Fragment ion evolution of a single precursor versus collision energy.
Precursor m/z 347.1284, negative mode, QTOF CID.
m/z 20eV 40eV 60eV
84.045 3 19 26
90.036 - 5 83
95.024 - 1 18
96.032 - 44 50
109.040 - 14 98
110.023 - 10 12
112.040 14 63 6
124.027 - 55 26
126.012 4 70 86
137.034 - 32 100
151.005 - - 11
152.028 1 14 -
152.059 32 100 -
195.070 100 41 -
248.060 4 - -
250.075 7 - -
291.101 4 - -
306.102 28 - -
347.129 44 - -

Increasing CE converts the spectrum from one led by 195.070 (C10H12ClN2-) to one led by 137.034 (C6H5N2O2-).
What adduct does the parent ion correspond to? [M-H]-. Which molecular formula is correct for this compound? C17H21ClN4O2. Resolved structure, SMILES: c1(NC(=O)N2CCN(c3ccccc3Cl)CC2)c(C)noc1CC.
